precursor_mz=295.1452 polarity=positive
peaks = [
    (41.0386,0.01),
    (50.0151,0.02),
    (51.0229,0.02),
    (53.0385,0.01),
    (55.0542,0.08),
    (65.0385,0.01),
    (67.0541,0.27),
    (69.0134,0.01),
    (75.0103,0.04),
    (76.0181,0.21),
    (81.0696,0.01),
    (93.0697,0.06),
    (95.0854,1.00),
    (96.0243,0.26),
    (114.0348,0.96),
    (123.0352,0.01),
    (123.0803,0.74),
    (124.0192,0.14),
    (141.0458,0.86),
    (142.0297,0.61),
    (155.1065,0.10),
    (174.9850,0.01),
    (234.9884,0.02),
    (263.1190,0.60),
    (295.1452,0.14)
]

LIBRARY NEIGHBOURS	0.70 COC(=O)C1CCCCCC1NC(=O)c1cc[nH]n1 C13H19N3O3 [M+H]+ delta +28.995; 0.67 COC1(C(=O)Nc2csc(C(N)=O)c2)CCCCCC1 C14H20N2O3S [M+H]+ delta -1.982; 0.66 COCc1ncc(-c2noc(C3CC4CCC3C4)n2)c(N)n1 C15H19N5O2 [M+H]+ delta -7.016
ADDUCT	[M+H]+
FORMULA	C15H19FN2O3
FRAGMENTS	141.0458 C6H6FN2O+; 123.0803 C8H11O+; 95.0854 C7H11+
SMILES	COC(=O)C1CCCCC1(C)NC(=O)c1ccc(F)cn1
INSTRUMENT	Orbitrap ID-X, MSn scans merged into one pseudo-MS2
COLLISION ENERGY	NCE 15/20/40/60 merged
